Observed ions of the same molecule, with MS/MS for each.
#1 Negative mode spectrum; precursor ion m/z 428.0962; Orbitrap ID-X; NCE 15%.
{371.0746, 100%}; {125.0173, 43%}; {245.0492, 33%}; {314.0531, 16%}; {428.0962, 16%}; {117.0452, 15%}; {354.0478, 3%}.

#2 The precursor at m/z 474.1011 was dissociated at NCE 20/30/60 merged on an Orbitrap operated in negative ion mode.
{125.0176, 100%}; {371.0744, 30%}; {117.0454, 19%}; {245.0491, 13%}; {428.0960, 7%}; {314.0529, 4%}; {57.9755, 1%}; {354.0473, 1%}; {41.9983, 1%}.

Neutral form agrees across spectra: 429.1035 from 428.0962 as [M-H]-; 429.1029 from 474.1011 as [M+HCOO]-.
formula: C18H19N7O2S2
fragments: from the [M-H]- precursor, 371.0746 C16H15N6OS2-; 354.0478 C16H12N5OS2-; 314.0531 C14H12N5S2-; 245.0492 C11H9N4OS-; 125.0173 C5H5N2S-
smiles: CNC(=O)NC(=O)CSc1nnc(CSc2ccc(C)nn2)n1-c1ccccc1
